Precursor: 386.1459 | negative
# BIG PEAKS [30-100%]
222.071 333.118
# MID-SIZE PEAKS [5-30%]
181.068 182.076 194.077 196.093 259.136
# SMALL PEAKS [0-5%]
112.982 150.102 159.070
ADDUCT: [M-H]-
FORMULA: C19H22FN5OS
PRECURSOR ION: C19H21FN5OS-
FRAGMENTS: 222.071 C10H12N3OS-, 182.076 C8H12N3S-, 150.102 C8H12N3-
RDBE: 11
SMILES: C1CCCC1Cc1nnc(SCC(=O)N(CCC#N)c2ccc(F)cc2)[nH]1
INSTRUMENT: Bruker timsTOF Pro 2
COLLISION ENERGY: 20/40/60 eV combined
CCS: 199.5
